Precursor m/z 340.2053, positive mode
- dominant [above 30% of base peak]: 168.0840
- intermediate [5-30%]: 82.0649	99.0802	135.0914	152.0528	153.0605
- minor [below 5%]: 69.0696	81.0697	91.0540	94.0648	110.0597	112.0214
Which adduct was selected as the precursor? [M+H]+
Theoretical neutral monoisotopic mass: 339.1980
Formula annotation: C17H29N3O2S
Main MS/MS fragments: 168.0840 C9H14NS+, 153.0605 C8H11NS+, 135.0914 C8H11N2+, 99.0802 C6H11O+, 82.0649 C5H8N+
Detected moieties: urea; thiazole
SMILES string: O=C(NC(C)c1nc(C(C)(C)C)cs1)N(C)CC1CCOCC1
MS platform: Orbitrap ID-X
CE: 60% (normalized)
